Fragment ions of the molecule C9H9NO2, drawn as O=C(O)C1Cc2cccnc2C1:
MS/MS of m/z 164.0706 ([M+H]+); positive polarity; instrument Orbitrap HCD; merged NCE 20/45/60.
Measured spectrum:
91.0539 = 16% / 117.0571 = 10% / 118.0649 = 86% / 164.0707 = 100%
